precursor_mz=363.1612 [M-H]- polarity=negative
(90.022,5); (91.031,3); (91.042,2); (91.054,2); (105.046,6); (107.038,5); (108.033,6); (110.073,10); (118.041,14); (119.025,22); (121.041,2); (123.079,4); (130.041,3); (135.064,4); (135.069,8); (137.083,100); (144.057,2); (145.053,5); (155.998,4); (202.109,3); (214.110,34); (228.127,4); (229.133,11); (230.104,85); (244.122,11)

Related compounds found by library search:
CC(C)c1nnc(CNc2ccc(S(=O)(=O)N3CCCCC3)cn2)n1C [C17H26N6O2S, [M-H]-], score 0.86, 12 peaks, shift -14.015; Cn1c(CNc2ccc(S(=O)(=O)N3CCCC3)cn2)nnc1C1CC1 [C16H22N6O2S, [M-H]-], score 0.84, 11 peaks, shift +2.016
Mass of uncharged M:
364.1681
What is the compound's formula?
C16H24N6O2S
What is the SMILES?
CC(C)c1nnc(CNc2ccc(S(=O)(=O)N3CCCC3)cn2)n1C
Instrument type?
Bruker timsTOF Pro 2
Which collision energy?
60 eV
CCS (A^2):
194.8
